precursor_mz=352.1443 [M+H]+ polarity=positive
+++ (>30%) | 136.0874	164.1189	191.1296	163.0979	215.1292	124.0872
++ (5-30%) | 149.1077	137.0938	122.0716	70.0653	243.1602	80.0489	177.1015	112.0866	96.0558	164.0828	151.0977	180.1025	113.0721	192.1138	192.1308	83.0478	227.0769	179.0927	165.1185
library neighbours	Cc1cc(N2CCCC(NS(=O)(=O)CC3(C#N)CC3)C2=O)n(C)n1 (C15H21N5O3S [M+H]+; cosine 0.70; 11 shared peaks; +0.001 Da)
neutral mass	351.1365
formula	C15H21N5O3S
groups	lactam; nitrile; sulfonamide; pyrazole
smiles	CCn1nccc1N1CCCC(NS(=O)(=O)CC2(C#N)CC2)C1=O
instrument	Bruker timsTOF Pro 2
collision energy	40 eV
ccs	176.6
